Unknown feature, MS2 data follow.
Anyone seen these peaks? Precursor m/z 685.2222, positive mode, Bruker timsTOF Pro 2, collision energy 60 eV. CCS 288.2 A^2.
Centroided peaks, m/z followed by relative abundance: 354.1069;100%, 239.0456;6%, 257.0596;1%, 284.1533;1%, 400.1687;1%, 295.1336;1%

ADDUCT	[2M+Na]+
NEUTRAL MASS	331.1168
PRECURSOR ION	C32H34N6NaO10+
FRAGMENTS	354.1069 C16H17N3NaO5+; 239.0456 C13H7N2O3+
FORMULA	C16H17N3O5
RDBE	10
GROUPS	carboxylic acid, amide, benzene ring, pyrrolidine, pyrimidine
SMILES	O=C(O)C1CCCN1C(=O)CCn1c(=O)[nH]c(=O)c2ccccc21
NAME	(2R)-1-[3-(2,4-dioxo-1,2,3,4-tetrahydroquinazolin-1-yl)propanoyl]pyrrolidine-2-carboxylic acid
